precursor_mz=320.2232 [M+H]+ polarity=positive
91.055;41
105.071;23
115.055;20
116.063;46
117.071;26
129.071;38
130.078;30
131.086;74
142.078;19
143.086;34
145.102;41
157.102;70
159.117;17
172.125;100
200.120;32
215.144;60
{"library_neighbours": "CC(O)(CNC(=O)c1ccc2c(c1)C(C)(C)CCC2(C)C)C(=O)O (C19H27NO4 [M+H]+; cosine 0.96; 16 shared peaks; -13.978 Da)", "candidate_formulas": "C12H29N7OS (+1.5 ppm), C19H29NO3 (+3.7 ppm), C13H30N5O2P (+6.9 ppm), C14H27F2N5O (-7.7 ppm); 11 CHNOPSFCl formulas within 10 ppm", "formula": "C19H29NO3", "fragments": "215.144 C15H19O+, 172.125 C13H16+, 157.102 C12H13+, 145.102 C11H13+, 143.086 C11H11+, 131.086 C10H11+, 129.071 C10H9+, 116.063 C9H8+", "groups": "amide; alcohol; methoxy; benzene ring", "smiles": "COCC(O)CNC(=O)c1ccc2c(c1)C(C)(C)CCC2(C)C", "name": "N-(2-hydroxy-3-methoxypropyl)-5,5,8,8-tetramethyl-5,6,7,8-tetrahydronaphthalene-2-carboxamide", "instrument": "Bruker timsTOF Pro 2", "collision_energy": "60 eV", "ccs": "268.6"}
